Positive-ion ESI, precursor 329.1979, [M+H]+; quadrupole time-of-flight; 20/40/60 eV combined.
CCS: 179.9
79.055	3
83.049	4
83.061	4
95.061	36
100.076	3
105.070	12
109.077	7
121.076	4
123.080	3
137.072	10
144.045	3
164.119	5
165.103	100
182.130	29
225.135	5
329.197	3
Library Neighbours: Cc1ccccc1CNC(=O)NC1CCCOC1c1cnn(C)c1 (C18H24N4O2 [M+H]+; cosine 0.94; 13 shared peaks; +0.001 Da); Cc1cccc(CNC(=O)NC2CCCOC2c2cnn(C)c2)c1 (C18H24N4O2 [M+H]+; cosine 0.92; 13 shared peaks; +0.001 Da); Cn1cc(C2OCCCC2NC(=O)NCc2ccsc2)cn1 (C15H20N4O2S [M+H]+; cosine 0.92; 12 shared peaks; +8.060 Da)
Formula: C18H24N4O2
Fragments: 182.130 C9H16N3O+; 165.103 C9H13N2O+; 137.072 C7H9N2O+; 105.070 C8H9+; 95.061 C5H7N2+
Smiles: CC(NC(=O)NC1CCCOC1c1cnn(C)c1)c1ccccc1
